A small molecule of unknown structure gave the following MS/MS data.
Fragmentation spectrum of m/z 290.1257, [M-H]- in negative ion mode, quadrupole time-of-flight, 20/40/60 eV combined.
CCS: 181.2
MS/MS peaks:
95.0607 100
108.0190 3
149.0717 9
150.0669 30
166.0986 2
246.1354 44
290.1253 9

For [M-H]- the neutral molecule weighs 290.1257 + 1.0073 = 291.1330.
Candidates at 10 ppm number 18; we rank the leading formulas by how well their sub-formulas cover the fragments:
C13H17N5O3 -0.6 ppm, 100%
C10H18FN5O4 -4.5 ppm, 100%
C11H22N3O4P -6.2 ppm, 100%
C12H22ClN3O3 -6.8 ppm, 78%
Result: C13H17N5O3 (-0.6 ppm, RDBE 8). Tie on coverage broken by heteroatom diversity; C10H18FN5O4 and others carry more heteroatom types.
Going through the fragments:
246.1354 C12H16N5O-, loss of carbon dioxide (CO2)
150.0669 C7H8N3O-, loss of C6H8N2O2
149.0717 C8H9N2O-, loss of C5H7N3O2
95.0607 C5H7N2-, loss of C8H9N3O3
It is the C13H17N5O3 compound drawn as Cc1cc(C)n(CCC(=O)Nc2cnn(CC(=O)O)c2)n1.
